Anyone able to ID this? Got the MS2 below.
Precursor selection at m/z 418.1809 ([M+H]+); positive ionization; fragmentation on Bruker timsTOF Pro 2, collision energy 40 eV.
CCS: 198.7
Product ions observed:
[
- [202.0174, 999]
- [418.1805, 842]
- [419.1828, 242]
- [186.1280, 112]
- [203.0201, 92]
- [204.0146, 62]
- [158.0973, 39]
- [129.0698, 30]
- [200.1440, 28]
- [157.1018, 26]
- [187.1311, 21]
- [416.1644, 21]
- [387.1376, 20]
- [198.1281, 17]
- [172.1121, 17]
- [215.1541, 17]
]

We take [M+H]+, so the intact neutral weighs 418.1809 - 1.0073 = 417.1736 Da.
125 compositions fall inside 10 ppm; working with C21H27N3O4S (+3.3 ppm; RDBE 10).
Diagnostic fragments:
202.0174 C7H8NO4S+, loss of C14H20N2
186.1280 C13H16N+, loss of C8H12N2O4S
158.0973 C11H12N+, loss of C10H16N2O4S
129.0698 C10H9+, loss of C11H19N3O4S
Assign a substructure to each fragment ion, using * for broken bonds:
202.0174 *C(=O)c1cc(S(=O)(=O)NC)oc1C
Record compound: N,5-dimethyl-4-({1'-methyl-2,3-dihydro-1H-spiro[isoquinoline-4,4'-piperidin]-2-yl}carbonyl)furan-2-sulfonamide [C21H27N3O4S] CNS(=O)(=O)c1cc(C(=O)N2Cc3ccccc3C3(CCN(C)CC3)C2)c(C)o1
